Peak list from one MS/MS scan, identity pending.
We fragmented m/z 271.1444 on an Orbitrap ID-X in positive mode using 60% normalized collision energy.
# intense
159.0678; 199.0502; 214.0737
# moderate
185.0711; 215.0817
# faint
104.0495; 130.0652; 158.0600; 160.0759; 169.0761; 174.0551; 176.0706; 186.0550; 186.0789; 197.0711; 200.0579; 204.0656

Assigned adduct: [M+H]+. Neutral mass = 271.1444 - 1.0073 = 270.1371 Da.
Only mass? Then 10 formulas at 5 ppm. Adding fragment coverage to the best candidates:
C8H20ClFN6O 0.0 ppm, 76%
C7H20FN6O2P +0.7 ppm, 43%
C16H18N2O2 +1.1 ppm, 99%
Fragments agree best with C16H18N2O2, which has 9 rings plus double bonds and a +1.1 ppm error.
Interpretation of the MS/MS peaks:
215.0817 C12H11N2O2+, loss of C4H8
214.0737 C12H10N2O2+, loss of C4H9
199.0502 C11H7N2O2+, loss of C5H12
185.0711 C11H9N2O+, loss of C5H10O
159.0678 C10H9NO+, loss of C6H10NO
Substructures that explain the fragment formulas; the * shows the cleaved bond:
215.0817 *C1NC(=O)c2c1n(C)c1ccccc1c2=O
214.0737 *C1NC(=O)c2c1n(C)c1ccccc1c2=O
159.0678 *c1c(*)n(C)c2ccccc2c1=O
Assign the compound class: Pyrroloquinolines
Family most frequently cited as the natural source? Trichocomaceae
Identified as Quinolactacin A (C16H18N2O2); SMILES: CC(CC)C1NC(=O)c2c1n(C)c1ccccc1c2=O
